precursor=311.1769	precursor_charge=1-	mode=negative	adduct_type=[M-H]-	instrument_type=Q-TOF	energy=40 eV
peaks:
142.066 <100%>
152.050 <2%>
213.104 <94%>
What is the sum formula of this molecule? C19H24N2O2. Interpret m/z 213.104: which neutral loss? C6H10O. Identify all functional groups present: amide; benzene ring. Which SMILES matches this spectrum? CN(CC(=O)Nc1cccc2ccccc12)C(=O)CC(C)(C)C.
